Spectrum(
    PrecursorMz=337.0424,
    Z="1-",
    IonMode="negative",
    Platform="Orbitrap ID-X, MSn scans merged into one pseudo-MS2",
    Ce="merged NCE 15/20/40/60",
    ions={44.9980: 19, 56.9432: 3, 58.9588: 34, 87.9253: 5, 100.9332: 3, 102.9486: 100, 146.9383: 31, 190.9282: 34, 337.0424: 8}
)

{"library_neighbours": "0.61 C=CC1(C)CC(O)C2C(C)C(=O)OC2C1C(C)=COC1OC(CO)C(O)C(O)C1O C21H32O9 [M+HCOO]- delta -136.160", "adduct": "[M+Cl]-", "neutral_mass": "302.0725", "candidate_formulas": "C15H14N2O3S (+1.6 ppm), C12H15FN2O4S (-2.2 ppm), C13H19O4PS (-3.9 ppm), C11H18F3O2PS (+4.2 ppm), C20H11FO2 (-4.3 ppm); 30 CHNOPSFCl formulas within 5 ppm", "formula": "C15H14N2O3S", "smiles": "CC(O)(CNC(=O)c1ccc2ncsc2c1)c1ccco1"}
